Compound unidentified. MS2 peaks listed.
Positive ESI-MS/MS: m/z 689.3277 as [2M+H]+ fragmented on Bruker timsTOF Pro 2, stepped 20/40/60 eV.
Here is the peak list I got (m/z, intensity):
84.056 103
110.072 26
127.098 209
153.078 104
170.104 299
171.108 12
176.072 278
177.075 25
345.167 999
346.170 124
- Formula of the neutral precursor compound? C16H20N6O3
- Annotated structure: CC(NC(=O)NC(C)c1nncn1C)c1ccc2c(c1)NC(=O)CO2
- Putative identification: 3-[1-(4-methyl-4H-1,2,4-triazol-3-yl)ethyl]-1-[1-(3-oxo-3,4-dihydro-2H-1,4-benzoxazin-6-yl)ethyl]urea
